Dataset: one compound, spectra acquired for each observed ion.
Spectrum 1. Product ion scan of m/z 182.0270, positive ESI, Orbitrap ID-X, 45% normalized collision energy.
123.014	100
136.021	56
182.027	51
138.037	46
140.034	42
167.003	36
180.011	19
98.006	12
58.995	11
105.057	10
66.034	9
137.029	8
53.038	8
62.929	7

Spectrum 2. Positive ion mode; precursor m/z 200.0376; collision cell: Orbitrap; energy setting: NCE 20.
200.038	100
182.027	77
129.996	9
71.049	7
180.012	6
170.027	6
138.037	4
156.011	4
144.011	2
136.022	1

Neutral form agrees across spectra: 199.0303 from 182.0270 as [M+H-H2O]+; 199.0303 from 200.0376 as [M+H]+.
{"formula": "C8H9NO3S", "fragments": "from the [M+H]+ precursor, 182.027 C8H8NO2S+; 170.027 C7H8NO2S+; 138.037 C7H8NS+; 129.996 C4H4NO2S+; 71.049 C4H7O+", "smiles": "O=C(O)c1cnc(C2CCCO2)s1"}
